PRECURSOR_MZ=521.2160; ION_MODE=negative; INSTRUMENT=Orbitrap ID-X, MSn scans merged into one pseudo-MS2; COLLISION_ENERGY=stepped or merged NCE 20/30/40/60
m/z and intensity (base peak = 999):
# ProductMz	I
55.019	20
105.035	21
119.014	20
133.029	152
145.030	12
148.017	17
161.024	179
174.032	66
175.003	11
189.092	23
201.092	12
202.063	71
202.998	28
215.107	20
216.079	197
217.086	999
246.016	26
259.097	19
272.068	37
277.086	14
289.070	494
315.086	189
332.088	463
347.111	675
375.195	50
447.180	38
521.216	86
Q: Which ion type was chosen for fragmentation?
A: [M-H]-
Q: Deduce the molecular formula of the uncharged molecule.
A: C30H34O8
Q: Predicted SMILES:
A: COC(=O)C1(Cc2ccc(O)c(CC=C(C)C)c2)OC(=O)C(OC)=C1c1cc(O)c(O)c(CC=C(C)C)c1
